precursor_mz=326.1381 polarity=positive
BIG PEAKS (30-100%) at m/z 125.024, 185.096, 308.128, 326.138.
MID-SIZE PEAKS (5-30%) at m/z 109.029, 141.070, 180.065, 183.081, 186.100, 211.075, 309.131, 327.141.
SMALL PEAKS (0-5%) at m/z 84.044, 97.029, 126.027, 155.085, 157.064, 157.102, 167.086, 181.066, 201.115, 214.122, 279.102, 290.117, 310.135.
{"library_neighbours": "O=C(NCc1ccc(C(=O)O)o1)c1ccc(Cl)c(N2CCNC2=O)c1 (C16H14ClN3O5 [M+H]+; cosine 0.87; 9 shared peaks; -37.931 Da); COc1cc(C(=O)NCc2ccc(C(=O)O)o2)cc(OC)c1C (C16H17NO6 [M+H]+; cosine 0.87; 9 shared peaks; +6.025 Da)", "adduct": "[M+H]+", "candidate_formulas": "C19H19NO4 (-1.8 ppm), C9H21Cl2N9 (+3.5 ppm), C15H23N3OS2 (+7.9 ppm), C17H16FN5O (-9.4 ppm); 46 CHNOPSFCl formulas within 10 ppm", "formula": "C19H19NO4", "groups": "carboxylic acid, amide, benzene ring, furan", "smiles": "O=C(O)c1ccc(CNC(=O)C2CC23CCCc2ccccc23)o1", "instrument": "Bruker timsTOF Pro 2", "collision_energy": "20 eV", "ccs": "173.8"}
